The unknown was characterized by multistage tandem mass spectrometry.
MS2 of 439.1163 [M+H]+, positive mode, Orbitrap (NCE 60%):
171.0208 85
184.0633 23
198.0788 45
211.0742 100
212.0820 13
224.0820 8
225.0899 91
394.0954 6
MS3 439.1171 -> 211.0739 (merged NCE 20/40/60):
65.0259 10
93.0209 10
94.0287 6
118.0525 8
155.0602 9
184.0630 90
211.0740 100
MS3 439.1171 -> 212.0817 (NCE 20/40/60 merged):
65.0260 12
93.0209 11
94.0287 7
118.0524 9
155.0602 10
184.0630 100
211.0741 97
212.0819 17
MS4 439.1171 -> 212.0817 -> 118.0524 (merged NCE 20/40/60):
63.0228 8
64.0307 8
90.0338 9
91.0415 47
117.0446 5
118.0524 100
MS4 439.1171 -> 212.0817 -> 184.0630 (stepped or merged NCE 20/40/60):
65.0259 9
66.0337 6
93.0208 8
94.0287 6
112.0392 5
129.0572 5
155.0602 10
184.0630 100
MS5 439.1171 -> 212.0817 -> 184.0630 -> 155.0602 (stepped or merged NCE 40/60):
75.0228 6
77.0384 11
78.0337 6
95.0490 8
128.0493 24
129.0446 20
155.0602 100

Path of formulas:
C22H20ClN4O4+ -(C10H10ClNO3)-> C12H10N3O+ -(CH2N)-> C11H8N2O+ -(CHO)-> C10H7N2+
formula: C22H19ClN4O4
smiles: COc1cc(CNc2cccc(-c3nc4ncccc4o3)c2)cc(Cl)c1OCC(N)=O
name: 2-{2-chloro-6-methoxy-4-[(3-[1,3]oxazolo[4,5-b]pyridin-2-ylanilino)methyl]phenoxy}acetamide
